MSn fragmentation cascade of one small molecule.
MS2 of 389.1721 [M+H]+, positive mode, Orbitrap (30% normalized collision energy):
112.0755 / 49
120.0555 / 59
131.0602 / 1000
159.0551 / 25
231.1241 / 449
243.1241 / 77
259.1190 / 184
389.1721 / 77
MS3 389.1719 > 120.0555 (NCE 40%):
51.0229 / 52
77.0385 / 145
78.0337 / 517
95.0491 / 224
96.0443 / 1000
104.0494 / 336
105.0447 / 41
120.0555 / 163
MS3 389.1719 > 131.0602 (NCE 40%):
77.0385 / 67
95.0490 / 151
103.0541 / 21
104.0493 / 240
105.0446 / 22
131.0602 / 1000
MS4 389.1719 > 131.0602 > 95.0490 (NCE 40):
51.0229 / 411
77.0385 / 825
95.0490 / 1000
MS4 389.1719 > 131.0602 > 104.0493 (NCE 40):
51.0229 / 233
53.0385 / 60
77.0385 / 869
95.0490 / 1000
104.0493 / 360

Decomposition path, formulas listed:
C21H21N6O2+ -(C15H15N3O2)-> C6H6N3+
C21H21N6O2+ -(C13H14N4O2)-> C8H7N2+ -(CHN)-> C7H6N+
- What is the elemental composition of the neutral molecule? C21H20N6O2
- Annotated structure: O=C(Cn1ncc2ccccc21)N1CCC(c2nc(-c3ccccn3)no2)CC1
